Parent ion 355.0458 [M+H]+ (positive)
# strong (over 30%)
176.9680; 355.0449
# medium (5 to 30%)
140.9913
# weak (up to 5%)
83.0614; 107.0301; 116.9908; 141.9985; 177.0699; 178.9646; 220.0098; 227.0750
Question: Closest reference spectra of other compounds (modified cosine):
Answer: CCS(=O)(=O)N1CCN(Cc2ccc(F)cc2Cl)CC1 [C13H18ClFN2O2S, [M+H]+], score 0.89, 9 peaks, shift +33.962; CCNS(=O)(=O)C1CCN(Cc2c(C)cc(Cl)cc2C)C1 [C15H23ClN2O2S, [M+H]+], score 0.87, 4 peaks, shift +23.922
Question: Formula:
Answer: C13H17Cl2FN2O2S
Question: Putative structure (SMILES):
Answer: CCS(=O)(=O)N1CCN(Cc2ccc(F)c(Cl)c2Cl)CC1
Question: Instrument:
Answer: Bruker timsTOF Pro 2
Question: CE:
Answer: 20/40/60 eV combined
Question: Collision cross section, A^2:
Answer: 174.3
